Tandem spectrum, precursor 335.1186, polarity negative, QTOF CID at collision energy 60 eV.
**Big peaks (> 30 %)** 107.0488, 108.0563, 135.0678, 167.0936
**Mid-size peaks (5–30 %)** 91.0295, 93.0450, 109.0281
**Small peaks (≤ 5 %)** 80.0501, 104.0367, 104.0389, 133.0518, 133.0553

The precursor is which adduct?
[M-H]-
Formulas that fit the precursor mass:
C15H20N4O3S (+0.8 ppm), C13H22F2N4S2 (+1.4 ppm), C13H17FN8S (-6.6 ppm), C19H22ClFO2 (-10.0 ppm); 65 CHNOPSFCl formulas within 10 ppm
Candidate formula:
C15H20N4O3S
Exercise: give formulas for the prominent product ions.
167.0936 C7H11N4O-, 135.0678 C6H7N4-, 108.0563 C5H6N3-, 93.0450 C5H5N2-, 91.0295 C5H3N2-
Structure, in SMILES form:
COC1CN(S(=O)(=O)Cc2ccc(C)cc2)CC1c1c[nH]nn1
